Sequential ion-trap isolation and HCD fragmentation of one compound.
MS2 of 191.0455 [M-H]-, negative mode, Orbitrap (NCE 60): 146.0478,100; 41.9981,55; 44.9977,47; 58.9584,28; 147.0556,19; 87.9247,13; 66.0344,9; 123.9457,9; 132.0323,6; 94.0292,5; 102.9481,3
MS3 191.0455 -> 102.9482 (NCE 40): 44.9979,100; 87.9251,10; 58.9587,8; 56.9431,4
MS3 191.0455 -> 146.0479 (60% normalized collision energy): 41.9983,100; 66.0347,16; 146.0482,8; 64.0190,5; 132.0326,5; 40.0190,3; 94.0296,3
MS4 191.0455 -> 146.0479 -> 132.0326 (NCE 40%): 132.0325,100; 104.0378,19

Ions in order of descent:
C9H7N2O3- -(CHO2)-> C8H6N2O- -(CH2)-> C7H4N2O-
Question: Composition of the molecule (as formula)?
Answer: C9H8N2O3
Question: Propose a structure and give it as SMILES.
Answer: [nH]1c(=O)[nH]c2ccc(CC(=O)O)cc12
